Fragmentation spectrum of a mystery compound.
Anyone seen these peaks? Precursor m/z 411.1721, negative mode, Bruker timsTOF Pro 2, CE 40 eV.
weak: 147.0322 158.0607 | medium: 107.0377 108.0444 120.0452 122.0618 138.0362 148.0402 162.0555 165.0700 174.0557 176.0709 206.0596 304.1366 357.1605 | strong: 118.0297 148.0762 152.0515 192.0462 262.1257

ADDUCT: [M-H]-
FORMULA: C23H25FN2O4
SMILES: CC(NC(=O)CN1C(=O)CCOc2ccccc21)c1ccc(OCC2CC2)c(F)c1
